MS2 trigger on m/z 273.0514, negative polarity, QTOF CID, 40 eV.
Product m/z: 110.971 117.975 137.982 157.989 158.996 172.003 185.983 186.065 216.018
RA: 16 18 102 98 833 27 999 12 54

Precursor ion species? [M-H]-
Candidate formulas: C11H12F2N2O2S (-0.3 ppm), C8H13F3N2O3S (-4.5 ppm), C6H15FN4O3S2 (+6.3 ppm), C10H17ClF2O2S (-7.0 ppm), C12H15ClO5 (-7.8 ppm); 41 CHNOPSFCl formulas within 10 ppm
Composition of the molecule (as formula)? C11H12F2N2O2S
Structure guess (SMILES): CC(=O)NCC(=O)Nc1cc(F)c(SC)c(F)c1
Name: N-[3,5-difluoro-4-(methylsulfanyl)phenyl]-2-acetamidoacetamide
